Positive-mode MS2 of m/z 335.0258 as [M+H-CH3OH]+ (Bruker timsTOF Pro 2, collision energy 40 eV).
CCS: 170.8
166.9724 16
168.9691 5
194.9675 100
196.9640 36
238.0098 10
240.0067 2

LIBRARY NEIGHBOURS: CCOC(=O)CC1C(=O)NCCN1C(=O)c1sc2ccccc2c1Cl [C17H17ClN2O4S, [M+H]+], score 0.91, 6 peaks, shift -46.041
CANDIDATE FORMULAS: C9H15ClN8O2S2 (-0.1 ppm), C16H15ClN2O4S (+1.7 ppm), C13H12FN6O2PS (-4.6 ppm), C20H7ClN6 (+7.3 ppm), C20H6F4N2O (+8.5 ppm); 170 CHNOPSFCl formulas within 10 ppm
FORMULA: C16H15ClN2O4S
SMILES: COC(=O)CC1C(=O)NCCN1C(=O)c1sc2ccccc2c1Cl
